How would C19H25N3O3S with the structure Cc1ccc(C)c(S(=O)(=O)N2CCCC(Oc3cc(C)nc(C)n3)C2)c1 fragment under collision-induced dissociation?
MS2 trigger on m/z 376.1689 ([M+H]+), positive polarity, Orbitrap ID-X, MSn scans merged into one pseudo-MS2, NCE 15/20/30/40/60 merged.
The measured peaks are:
51.0229 / 29 = C4H3+; 77.0386 / 36 = C6H5+; 79.0542 / 27; 105.0699 / 100 = C8H9+; 123.0804 / 24; 169.0319 / 21 = C8H9O2S+; 198.0584 / 26 = C9H12NO2S+; 252.1053 / 35 = C13H18NO2S+.
